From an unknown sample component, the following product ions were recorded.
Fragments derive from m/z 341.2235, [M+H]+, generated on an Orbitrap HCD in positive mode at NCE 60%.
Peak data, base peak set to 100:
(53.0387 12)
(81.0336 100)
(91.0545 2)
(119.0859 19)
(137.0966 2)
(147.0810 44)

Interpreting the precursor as [M+H]+ gives M = 341.2235 - 1.0073, i.e. 340.2162 Da.
formula_candidates=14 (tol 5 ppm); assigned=C21H28N2O2; error=+3.4 ppm; rdbe=9
Observed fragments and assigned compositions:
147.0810 C10H11O+, loss of C11H18N2O
119.0859 C9H11+, loss of C12H18N2O2
81.0336 C5H5O+, loss of C16H24N2O
53.0387 C4H5+, loss of C17H24N2O2
Product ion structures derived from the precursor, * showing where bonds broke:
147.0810 *C(=O)c1c(C)cc(C)cc1C
119.0859 *c1c(C)cc(C)cc1C
81.0336 *Cc1ccco1
Hence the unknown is C1(CNC(=O)c2c(C)cc(C)cc2C)CCN(Cc2ccco2)CC1, corresponding to C21H28N2O2.
